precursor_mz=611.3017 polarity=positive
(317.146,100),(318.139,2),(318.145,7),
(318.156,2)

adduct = [2M+Na]+
formula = C13H21F3N2O2
instrument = Bruker timsTOF Pro 2
collision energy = 60 eV
ccs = 236.5
